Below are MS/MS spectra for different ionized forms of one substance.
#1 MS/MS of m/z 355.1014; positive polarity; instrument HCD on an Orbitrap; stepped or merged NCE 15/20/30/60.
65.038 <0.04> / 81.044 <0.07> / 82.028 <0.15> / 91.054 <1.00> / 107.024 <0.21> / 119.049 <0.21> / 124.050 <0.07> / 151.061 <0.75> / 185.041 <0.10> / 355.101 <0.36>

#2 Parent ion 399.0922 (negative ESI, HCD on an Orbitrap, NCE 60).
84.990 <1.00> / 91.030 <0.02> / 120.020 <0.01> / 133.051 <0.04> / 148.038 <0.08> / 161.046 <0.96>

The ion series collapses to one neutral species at 354.0941 from 355.1014 as [M+H]+; 354.0940 from 399.0922 as [M+HCOO]-.
- What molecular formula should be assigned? C15H13F3N4O3
- Major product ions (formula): from the [M+H]+ precursor, 185.041 C9H7F2O2+, 151.061 C6H7N4O+, 119.049 C8H7O+, 91.054 C7H7+, 65.038 C5H5+
- Any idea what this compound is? 2-({3-methyl-[1,2]oxazolo[5,4-d]pyrimidin-4-yl}amino)-2-[2-(trifluoromethoxy)phenyl]ethan-1-ol
- Structure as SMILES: Cc1noc2ncnc(NC(CO)c3ccccc3OC(F)(F)F)c12
